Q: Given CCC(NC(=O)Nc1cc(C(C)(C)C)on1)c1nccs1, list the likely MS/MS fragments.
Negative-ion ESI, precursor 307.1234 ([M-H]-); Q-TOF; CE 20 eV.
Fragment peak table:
83.991 : 25
139.088 : 91
141.104 : 7
167.030 : 38
181.086 : 100
307.125 : 74
CCS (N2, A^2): 193.6
